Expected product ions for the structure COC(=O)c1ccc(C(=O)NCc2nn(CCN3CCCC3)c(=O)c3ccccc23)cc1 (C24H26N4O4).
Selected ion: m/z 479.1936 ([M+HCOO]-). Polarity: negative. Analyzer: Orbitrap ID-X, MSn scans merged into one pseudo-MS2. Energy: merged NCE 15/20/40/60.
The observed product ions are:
major (>30%): 102.035 [C7H4N-]	433.188 [C24H25N4O4-]	242.130 [C14H16N3O-]. moderate (5-30%): 121.029 [C7H5O2-]	406.177 [C23H24N3O4-]	415.177 [C24H23N4O3-]	203.046	266.082. minor (<5%): 41.998 [CNO-]	317.080	156.033 [C9H4N2O-]	44.998 [CHO2-]	120.022 [C7H4O2-]	178.051 [C9H8NO3-]	207.069	302.093 [C18H12N3O2-]	258.067 [C16H8N3O-]	330.088 [C19H12N3O3-]	146.024 [C8H4NO2-].
